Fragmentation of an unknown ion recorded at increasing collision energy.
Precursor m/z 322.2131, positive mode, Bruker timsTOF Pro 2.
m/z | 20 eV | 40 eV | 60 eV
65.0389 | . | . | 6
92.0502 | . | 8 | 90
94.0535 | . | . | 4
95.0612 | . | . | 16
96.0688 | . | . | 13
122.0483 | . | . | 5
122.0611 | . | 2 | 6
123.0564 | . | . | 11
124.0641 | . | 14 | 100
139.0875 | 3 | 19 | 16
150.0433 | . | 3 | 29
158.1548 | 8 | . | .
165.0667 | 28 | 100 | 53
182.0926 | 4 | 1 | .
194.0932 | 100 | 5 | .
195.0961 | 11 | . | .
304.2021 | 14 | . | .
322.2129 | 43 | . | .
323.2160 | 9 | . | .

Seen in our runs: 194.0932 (C9H12N3O2+) tops the low-energy scan, 124.0641 (C6H8N2O+) tops the high-energy scan.
{"adduct": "[M+H]+", "formula": "C17H27N3O3", "smiles": "COc1ccc(C)nc1NC(=O)NCC1CC(C)(C)OC1(C)C"}
